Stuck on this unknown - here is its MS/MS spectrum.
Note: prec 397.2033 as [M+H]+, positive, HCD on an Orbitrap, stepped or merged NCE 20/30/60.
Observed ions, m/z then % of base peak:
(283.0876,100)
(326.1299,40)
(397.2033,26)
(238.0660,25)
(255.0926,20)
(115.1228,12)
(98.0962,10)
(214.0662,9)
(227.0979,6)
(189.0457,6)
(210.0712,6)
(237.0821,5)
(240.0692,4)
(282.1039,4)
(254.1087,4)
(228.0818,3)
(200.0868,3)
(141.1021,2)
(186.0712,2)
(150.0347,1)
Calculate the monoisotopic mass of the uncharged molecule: 396.1962
Report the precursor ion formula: C22H26FN4O2+
Annotate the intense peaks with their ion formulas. 326.1299 C18H17FN3O2+; 283.0876 C16H12FN2O2+; 255.0926 C15H12FN2O+; 238.0660 C15H9FNO+; 115.1228 C6H15N2+
What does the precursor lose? C4H9N (pyrrolidine) to 326.1299
Molecular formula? C22H25FN4O2
Functional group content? amide; lactam; tertiary amine; benzene ring; pyrrolidine; aryl fluoride
Compound: Toceranib
Tentative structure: Cc1[nH]c(C=C2C(=O)Nc3ccc(F)cc32)c(C)c1C(=O)NCCN1CCCC1
